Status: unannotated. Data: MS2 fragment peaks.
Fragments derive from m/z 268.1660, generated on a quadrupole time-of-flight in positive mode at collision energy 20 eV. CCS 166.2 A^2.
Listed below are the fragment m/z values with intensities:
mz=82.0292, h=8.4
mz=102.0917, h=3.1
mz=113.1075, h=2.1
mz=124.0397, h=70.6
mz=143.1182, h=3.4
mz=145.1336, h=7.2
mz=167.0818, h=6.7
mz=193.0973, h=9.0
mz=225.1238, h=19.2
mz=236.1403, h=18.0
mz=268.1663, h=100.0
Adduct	[M+H]+
Formula	C13H21N3O3
Smiles	COCCN1CCN(C(=O)c2c(C)noc2C)CC1
Name	1-(3,5-dimethyl-1,2-oxazole-4-carbonyl)-4-(2-methoxyethyl)piperazine
